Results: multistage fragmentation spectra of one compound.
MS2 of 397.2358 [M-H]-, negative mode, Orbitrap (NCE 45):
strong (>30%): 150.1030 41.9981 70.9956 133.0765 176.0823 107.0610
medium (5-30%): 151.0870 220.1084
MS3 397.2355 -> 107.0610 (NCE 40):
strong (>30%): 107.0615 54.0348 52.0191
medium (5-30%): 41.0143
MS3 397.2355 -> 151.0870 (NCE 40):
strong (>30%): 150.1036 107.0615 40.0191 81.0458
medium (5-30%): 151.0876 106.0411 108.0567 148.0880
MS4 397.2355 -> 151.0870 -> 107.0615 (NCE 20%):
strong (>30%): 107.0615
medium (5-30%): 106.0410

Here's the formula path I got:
C21H29N6O2- -(C15H22N4O2)-> C6H7N2-
C21H29N6O2- -(C13H18N4O)-> C8H11N2O- -(C2H4O)-> C6H7N2-
Formula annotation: C21H30N6O2
What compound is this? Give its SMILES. Cc1cc(N2CCN(C(=O)c3n[nH]c4c3CC(C)OC4C)CC2)nc(C(C)C)n1
